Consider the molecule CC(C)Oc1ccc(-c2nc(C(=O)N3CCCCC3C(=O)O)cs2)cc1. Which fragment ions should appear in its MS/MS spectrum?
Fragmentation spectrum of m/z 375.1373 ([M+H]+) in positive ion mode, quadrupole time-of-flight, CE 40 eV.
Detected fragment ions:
| m/z | rel. int. | ion |
|---|---|---|
| 84.081 | 8 | C5H10N+ |
| 132.045 | 14 |  |
| 176.017 | 23 | C9H6NOS+ |
| 204.012 | 69 | C10H6NO2S+ |
| 218.064 | 4 | C12H12NOS+ |
| 222.023 | 3 | C10H8NO3S+ |
| 246.059 | 100 | C13H12NO2S+ |
| 264.070 | 7 |  |
| 329.133 | 2 | C18H21N2O2S+ |
